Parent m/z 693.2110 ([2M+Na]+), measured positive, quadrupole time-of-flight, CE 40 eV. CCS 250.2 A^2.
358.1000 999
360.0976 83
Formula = C16H18FN3O2S
Precursor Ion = C32H36F2N6NaO4S2+
